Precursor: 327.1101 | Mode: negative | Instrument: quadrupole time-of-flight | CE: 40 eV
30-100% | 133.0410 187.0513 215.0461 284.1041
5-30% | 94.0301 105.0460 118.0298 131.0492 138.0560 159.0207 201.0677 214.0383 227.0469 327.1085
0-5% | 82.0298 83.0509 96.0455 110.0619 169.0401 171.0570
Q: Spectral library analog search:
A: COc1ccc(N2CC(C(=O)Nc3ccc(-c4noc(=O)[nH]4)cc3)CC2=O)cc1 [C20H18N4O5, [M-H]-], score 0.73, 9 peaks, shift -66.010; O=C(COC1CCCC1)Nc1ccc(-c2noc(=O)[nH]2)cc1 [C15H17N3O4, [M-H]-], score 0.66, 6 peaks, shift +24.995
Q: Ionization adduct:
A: [M-H]-
Q: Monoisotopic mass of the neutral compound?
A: 328.1172
Q: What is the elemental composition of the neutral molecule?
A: C16H16N4O4
Q: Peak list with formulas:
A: 284.1041 C15H14N3O3-; 215.0461 C11H7N2O3-; 214.0383 C11H6N2O3-; 138.0560 C7H8NO2-; 133.0410 C7H5N2O-; 131.0492 C9H7O-; 118.0298 C7H4NO-; 105.0460 C6H5N2-
Q: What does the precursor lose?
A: CHNO (isocyanic acid) to 284.1041
Q: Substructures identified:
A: amide; lactam; benzene ring
Q: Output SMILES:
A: O=C(Nc1ccc(-c2noc(=O)[nH]2)cc1)C1CC(=O)N(C2CC2)C1
Q: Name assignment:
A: 1-cyclopropyl-5-oxo-N-[4-(5-oxo-4,5-dihydro-1,2,4-oxadiazol-3-yl)phenyl]pyrrolidine-3-carboxamide
